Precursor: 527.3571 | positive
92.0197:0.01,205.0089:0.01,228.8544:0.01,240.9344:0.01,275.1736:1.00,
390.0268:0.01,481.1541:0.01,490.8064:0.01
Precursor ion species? [2M+Na]+. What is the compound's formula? C14H24N2O2. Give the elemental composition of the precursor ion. C28H48N4NaO4+. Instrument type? Bruker timsTOF Pro 2. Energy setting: 40 eV. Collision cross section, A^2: 231.6.
